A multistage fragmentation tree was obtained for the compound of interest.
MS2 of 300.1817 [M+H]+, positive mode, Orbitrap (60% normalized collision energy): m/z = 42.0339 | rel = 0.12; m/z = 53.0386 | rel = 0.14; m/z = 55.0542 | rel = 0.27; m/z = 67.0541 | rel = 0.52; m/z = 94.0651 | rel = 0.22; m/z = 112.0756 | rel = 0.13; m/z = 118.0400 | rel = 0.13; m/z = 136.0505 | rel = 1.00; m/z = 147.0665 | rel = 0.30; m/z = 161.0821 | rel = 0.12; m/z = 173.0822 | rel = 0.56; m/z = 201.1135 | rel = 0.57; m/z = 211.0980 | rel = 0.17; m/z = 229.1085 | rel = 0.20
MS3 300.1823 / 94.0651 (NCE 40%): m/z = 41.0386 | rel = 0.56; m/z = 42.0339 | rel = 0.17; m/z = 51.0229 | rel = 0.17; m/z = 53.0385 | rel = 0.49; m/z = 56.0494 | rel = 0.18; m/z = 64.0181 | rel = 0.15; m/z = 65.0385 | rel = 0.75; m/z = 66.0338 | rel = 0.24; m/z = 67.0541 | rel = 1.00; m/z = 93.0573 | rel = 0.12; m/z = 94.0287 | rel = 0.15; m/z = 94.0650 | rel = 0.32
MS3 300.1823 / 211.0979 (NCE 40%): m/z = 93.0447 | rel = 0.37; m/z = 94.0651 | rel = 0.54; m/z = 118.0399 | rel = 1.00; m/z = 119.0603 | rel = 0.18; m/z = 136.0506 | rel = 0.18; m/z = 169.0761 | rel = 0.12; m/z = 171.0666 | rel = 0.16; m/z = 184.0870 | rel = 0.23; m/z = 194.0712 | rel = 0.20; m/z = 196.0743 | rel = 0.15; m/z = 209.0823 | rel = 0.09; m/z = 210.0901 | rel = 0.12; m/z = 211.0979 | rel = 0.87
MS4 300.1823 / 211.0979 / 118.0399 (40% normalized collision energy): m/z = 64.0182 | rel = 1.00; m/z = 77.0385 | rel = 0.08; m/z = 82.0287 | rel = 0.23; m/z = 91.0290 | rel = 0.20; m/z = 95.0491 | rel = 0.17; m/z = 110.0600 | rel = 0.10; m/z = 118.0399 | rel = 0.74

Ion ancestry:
C16H22N5O+, minus C10H14N4O gives C6H8N+
C16H22N5O+, minus C4H11NO gives C12H11N4+, minus C6H7N gives C6H4N3+
Question: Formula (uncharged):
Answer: C16H21N5O
Question: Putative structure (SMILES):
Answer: O=C(NCC1CC1)C1CCCN(c2ncnc3[nH]ccc23)C1
